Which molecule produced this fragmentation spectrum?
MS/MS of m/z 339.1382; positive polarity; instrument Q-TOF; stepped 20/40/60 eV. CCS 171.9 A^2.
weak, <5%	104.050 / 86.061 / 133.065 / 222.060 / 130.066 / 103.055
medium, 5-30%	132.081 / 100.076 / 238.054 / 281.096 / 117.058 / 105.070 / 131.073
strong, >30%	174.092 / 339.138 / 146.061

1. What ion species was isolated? [M+H]+
2. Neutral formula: C16H22N2O4S
3. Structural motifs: amide; sulfonamide; benzene ring; morpholine
4. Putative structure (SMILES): CC1COCCN1S(=O)(=O)c1ccc2c(c1)N(C(C)=O)CCC2
